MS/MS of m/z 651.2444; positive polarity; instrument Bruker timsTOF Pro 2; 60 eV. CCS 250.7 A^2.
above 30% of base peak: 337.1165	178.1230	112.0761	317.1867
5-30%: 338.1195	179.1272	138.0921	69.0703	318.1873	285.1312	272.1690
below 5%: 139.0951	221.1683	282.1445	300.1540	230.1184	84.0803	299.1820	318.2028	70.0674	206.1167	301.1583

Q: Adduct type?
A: [2M+Na]+
Q: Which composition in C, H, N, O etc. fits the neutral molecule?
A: C17H18N2O4
Q: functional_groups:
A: amide; methoxy; benzene ring
Q: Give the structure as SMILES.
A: COc1cccc(NC(=O)CNC(=O)c2ccccc2OC)c1
